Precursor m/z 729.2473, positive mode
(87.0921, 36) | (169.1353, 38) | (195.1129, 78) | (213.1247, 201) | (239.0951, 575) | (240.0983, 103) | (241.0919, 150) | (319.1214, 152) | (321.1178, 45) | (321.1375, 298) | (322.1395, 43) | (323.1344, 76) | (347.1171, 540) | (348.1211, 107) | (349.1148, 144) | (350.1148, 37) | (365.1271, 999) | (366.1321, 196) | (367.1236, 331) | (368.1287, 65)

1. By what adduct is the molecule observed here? [2M+H]+
2. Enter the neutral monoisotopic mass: 364.1190
3. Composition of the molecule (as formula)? C18H21ClN2O4
4. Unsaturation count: 9
5. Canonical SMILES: O=C(Cc1cccc(Cl)c1)N1CCN(C(=O)C2(C(=O)O)CCC2)CC1
6. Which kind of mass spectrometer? Bruker timsTOF Pro 2
7. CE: 40 eV
8. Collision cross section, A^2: 251.5
